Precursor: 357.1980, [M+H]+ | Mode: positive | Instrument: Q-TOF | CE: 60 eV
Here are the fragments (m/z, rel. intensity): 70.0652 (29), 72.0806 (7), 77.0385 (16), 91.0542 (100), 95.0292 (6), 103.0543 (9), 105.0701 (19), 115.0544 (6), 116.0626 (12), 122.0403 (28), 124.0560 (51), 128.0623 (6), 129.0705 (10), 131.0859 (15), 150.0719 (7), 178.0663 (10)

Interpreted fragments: 131.0859 C10H11+, 124.0560 C7H7FN+, 122.0403 C7H5FN+, 116.0626 C9H8+, 105.0701 C8H9+, 91.0542 C7H7+, 77.0385 C6H5+, 70.0652 C4H8N+
What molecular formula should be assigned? C21H25FN2O2
What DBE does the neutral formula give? 10
Compound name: 1-(2-fluorophenyl)-3-[(2-hydroxy-4-phenylbutyl)(methyl)amino]pyrrolidin-2-one
Assigned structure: c1ccc(F)c(N2CCC(N(C)CC(O)CCc3ccccc3)C2=O)c1
